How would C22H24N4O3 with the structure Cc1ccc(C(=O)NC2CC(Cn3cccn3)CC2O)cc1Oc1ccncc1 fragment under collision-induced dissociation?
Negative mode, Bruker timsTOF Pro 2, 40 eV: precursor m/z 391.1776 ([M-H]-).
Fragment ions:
{65.013, 2}|{67.030, 28}|{83.051, 2}|{94.030, 100}|{138.058, 4}|{182.058, 2}|{182.062, 3}|{184.077, 65}|{204.075, 3}|{206.093, 8}|{209.072, 2}|{212.071, 6}|{227.080, 4}|{227.086, 3}|{323.138, 3}|{373.167, 16}|{389.163, 10}|{391.176, 8}
Collision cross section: 207.2
